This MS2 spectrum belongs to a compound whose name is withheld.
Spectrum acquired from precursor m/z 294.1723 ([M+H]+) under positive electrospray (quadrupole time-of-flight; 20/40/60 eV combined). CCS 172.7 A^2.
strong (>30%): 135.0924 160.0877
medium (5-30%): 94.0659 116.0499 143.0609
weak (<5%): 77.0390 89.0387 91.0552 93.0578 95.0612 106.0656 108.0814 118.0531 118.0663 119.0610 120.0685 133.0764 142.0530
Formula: C17H19N5
Smiles: Cc1cccc2ncnc(NC3CCCc4nn(C)cc43)c12
